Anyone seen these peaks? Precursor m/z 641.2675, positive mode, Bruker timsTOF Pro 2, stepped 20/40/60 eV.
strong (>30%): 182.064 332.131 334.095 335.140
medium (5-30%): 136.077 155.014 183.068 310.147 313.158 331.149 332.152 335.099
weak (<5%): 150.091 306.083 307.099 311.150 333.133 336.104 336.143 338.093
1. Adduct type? [2M+Na]+
2. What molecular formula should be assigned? C16H23NO3S
3. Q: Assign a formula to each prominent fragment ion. 155.014 C5H8NaO2S+; 150.091 C9H12NO+
4. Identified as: 1-(2,3-dimethylbenzoyl)-3-(methanesulfonylmethyl)piperidine
5. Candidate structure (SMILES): Cc1cccc(C(=O)N2CCCC(CS(C)(=O)=O)C2)c1C
